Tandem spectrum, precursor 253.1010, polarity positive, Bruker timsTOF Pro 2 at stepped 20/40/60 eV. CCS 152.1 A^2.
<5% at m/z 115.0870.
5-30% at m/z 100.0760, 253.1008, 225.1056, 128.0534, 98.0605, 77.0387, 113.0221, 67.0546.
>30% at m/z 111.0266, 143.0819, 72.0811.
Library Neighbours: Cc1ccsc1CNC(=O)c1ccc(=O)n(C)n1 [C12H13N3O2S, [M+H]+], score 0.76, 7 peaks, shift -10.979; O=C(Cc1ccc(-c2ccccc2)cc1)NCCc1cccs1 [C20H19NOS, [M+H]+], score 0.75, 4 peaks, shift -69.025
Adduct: [M+H-NH3]+
Candidate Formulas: C12H19N3O2S (+1.8 ppm), C9H17F2N3O4 (+5.8 ppm), C9H18ClF2N5 (-6.0 ppm); 18 CHNOPSFCl formulas within 10 ppm
Formula: C12H19N3O2S
Fragments: 225.1056 C11H17N2OS+; 143.0819 C6H11N2O2+; 111.0266 C6H7S+; 100.0760 C5H10NO+; 72.0811 C4H10N+
Rdbe: 5
Groups: amide, urea, thiophene
Smiles: CC(C)(CNC(=O)NCCc1cccs1)C(N)=O
